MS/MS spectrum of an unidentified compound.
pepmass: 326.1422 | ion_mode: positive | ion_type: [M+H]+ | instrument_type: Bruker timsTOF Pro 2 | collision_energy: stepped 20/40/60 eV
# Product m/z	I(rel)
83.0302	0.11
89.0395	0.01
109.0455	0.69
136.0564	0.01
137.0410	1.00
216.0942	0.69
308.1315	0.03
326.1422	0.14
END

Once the [M+H]+ adduct is accounted for, M = 326.1422 - 1.0073 = 325.1349 Da.
formula_candidates=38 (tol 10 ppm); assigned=C17H16FN5O; error=+3.2 ppm; rdbe=12
Given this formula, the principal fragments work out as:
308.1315 C17H15FN5+, loss of water (H2O)
216.0942 C12H11FN3+, loss of C5H6N2O
137.0410 C8H6FO+, loss of C9H11N5
109.0455 C7H6F+, loss of C10H11N5O; fluorobenzyl
Product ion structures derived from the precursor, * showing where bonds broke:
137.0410 *C(=O)c1cc(C)cc(F)c1
109.0455 *c1cc(C)cc(F)c1
Assigned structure Cc1cc(F)cc(C(=O)Nc2cc(C)nn2-c2ccc(C)nn2)c1; molecular formula C17H16FN5O.
Isomeric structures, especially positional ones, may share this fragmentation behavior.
